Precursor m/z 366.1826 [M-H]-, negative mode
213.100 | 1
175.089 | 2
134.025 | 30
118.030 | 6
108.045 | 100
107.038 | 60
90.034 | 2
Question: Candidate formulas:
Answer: C21H25N3O3 (+0.8 ppm), C13H29N5O5S (+2.6 ppm), C19H22FN7 (-6.0 ppm); 47 CHNOPSFCl formulas within 10 ppm
Question: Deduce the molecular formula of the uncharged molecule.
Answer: C21H25N3O3
Question: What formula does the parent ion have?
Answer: C21H24N3O3-
Question: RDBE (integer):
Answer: 11
Question: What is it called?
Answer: N-(2-ethoxyphenyl)-2-{[3-(2-oxopyrrolidin-1-yl)phenyl]amino}propanamide
Question: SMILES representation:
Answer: c1ccc(OCC)c(NC(=O)C(C)Nc2cccc(N3CCCC3=O)c2)c1
Question: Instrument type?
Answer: Bruker timsTOF Pro 2
Question: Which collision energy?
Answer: 60 eV
Question: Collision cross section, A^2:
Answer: 194.4
